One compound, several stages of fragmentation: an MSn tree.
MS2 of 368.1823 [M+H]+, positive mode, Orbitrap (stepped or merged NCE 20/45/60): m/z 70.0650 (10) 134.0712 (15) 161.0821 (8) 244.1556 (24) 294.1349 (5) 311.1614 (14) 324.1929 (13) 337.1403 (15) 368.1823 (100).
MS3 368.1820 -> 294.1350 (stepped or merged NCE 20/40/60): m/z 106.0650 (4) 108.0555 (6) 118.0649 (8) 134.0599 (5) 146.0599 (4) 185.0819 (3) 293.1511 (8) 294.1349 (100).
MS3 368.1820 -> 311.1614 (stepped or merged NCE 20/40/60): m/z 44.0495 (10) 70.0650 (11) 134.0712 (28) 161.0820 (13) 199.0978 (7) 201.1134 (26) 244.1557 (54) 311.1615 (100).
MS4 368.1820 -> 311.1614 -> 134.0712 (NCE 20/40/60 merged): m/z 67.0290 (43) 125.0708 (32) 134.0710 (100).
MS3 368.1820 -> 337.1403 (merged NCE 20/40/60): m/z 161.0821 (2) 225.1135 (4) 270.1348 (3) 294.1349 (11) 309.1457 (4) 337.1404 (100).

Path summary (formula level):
C18H22N7O2+ -(CH5N)-> C17H17N6O2+
1. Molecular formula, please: C18H21N7O2
2. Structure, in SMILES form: Cc1cc2c(N3CC4CN(c5cc(=O)n(C)c(=O)[nH]5)CC4C3)nccn2n1
